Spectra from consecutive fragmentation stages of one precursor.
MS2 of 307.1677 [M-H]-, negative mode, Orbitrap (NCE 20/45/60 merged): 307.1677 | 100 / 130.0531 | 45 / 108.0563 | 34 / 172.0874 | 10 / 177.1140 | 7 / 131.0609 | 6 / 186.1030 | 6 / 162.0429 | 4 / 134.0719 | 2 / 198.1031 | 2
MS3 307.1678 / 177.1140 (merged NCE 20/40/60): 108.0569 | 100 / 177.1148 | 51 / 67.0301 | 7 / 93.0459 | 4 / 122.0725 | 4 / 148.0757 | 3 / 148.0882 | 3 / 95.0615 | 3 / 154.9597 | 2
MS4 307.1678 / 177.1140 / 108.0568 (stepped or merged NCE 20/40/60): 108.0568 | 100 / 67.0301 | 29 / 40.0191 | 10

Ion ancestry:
C17H19N6-, minus C8H6N2 gives C9H13N4-, minus C4H7N gives C5H6N3-
1. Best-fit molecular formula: C17H20N6
2. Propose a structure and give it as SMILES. Cc1nccc(N2CCN(Cc3nc4ccccc4[nH]3)CC2)n1
